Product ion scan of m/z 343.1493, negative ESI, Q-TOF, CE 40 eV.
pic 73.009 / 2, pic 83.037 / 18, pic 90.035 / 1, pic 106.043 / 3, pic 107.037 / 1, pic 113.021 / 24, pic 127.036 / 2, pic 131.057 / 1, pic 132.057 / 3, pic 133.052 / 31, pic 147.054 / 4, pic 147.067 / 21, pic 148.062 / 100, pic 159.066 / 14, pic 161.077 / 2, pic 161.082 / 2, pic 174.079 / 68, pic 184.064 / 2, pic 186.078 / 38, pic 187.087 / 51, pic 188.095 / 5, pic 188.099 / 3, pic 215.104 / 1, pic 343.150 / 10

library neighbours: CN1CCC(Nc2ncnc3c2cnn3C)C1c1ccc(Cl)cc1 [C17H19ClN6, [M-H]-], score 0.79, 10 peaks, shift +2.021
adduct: [M-H]-
formula: C17H18F2N6
smiles: Cc1cc(NC2CCN(C)C2c2ccc(F)c(F)c2)n2ncnc2n1
name: 2-(3,4-difluorophenyl)-1-methyl-N-{5-methyl-[1,2,4]triazolo[1,5-a]pyrimidin-7-yl}pyrrolidin-3-amine
